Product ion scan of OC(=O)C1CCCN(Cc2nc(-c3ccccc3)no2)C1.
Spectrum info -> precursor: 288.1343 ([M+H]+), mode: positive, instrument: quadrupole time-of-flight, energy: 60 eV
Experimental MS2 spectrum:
71.049; 3 / 81.034; 10 / 84.081; 14 / 94.065; 3 / 96.082; 14 / 99.045; 76 / 114.092; 13 / 124.076; 7 / 142.087; 100
Collision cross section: 169.5
